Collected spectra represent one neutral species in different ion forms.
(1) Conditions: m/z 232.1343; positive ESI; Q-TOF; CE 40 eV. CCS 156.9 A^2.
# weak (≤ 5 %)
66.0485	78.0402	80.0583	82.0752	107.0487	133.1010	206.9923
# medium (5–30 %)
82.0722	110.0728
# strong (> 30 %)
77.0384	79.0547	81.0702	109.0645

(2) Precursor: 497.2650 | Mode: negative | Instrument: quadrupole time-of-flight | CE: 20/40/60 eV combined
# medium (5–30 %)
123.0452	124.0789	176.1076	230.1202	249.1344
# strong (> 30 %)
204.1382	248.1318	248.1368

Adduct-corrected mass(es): 249.1376 from 232.1343 as [M+H-H2O]+; 249.1361 from 497.2650 as [2M-H]-.
formula: C14H19NO3
fragments: from the [M+H-H2O]+ precursor, 110.0728 C7H10O+, 109.0645 C7H9O+, 81.0702 C6H9+, 79.0547 C6H7+, 77.0384 C6H5+
smiles: O=C(O)C1CC1C1CC1NC(=O)C12CCCC1C2
